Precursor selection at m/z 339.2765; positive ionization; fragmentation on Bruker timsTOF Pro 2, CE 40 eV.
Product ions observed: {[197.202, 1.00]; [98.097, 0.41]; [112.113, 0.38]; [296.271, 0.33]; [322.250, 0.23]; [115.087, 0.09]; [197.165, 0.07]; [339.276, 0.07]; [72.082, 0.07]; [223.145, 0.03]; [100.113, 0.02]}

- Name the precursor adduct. [M+H]+
- Monoisotopic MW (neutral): 338.2682
- Identify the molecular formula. C18H34N4O2
- Hydrogen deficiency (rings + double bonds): 4
- Molecular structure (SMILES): CCCC(NC(N)=O)C(=O)N1CCCC(CN2CCC(C)CC2)C1
